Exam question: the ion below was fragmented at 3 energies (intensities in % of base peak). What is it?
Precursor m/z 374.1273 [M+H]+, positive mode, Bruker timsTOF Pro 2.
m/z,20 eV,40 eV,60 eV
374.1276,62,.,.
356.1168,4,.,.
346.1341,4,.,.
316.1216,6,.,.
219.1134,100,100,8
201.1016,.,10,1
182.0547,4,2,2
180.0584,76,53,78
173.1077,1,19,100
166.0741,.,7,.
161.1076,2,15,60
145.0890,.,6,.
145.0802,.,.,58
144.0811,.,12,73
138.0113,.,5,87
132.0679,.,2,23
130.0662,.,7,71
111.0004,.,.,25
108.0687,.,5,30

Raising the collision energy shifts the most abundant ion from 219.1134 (C12H15N2O2+) to 173.1077 (C11H13N2+).
Formula: C19H20ClN3O3
Smiles: N1(c2ccccc2Cl)CCCC(Nc2cccc(NC(=O)CO)c2)C1=O
